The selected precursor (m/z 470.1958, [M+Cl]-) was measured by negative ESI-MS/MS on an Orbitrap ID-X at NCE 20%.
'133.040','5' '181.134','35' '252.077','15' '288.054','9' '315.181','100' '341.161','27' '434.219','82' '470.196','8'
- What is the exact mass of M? 435.2270
- What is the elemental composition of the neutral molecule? C24H29N5O3
- What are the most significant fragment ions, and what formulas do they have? 434.219 C24H28N5O3-, 315.181 C17H23N4O2-, 181.134 C10H17N2O-
- Substructures: amide, urea, benzene ring, piperidine
- Any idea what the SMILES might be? O=C(Nc1ccccc1)Nc1ccc(NC(=O)N2CCCC(C(=O)NCC3CC3)C2)cc1
- Identify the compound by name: N3-(CYCLOPROPYLMETHYL)-N1-{4-[(PHENYLCARBAMOYL)AMINO]PHENYL}PIPERIDINE-1,3-DICARBOXAMIDE
